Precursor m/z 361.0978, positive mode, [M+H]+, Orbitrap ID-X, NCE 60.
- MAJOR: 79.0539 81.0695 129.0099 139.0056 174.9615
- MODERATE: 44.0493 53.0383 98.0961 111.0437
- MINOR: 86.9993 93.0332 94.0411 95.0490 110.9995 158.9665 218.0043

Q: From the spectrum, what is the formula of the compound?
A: C15H21ClN2O4S
Q: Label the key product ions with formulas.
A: 174.9615 C6H4ClO2S+, 111.0437 C6H7O2+, 110.9995 C6H4Cl+, 98.0961 C6H12N+, 81.0695 C6H9+, 79.0539 C6H7+, 53.0383 C4H5+, 44.0493 C2H6N+
Q: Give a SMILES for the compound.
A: N(C(C)C(=O)NCC1(O)CCCC1)S(=O)(=O)c1ccc(Cl)cc1
